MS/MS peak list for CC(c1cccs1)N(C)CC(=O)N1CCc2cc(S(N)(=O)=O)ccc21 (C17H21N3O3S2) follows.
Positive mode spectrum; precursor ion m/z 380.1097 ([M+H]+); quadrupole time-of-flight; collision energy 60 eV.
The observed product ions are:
> 30 %: 111.027 [C6H7S+]
5–30 %: 77.039 [C6H5+]	67.055	113.023
≤ 5 %: 78.046 [C6H6+]
CCS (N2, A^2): 195.2
